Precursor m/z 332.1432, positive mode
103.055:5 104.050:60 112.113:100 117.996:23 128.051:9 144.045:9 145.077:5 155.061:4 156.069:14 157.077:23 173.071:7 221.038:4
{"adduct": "[M+H]+", "candidate_formulas": "C12H24F2NO5P (-0.3 ppm), C17H21N3O2S (+1.4 ppm), C18H22NO3P (+6.6 ppm), C19H19F2NO2 (-7.4 ppm); 51 CHNOPSFCl formulas within 10 ppm", "formula": "C17H21N3O2S", "precursor_ion": "C17H22N3O2S+", "fragments": "157.077 C10H9N2+; 117.996 C3H4NO2S+; 112.113 C7H14N+", "smiles": "C1C(C)CCN(S(=O)(=O)c2cnc(-c3ccccc3)nc2)C1C", "instrument": "Bruker timsTOF Pro 2", "collision_energy": "40 eV", "ccs": "180.6"}
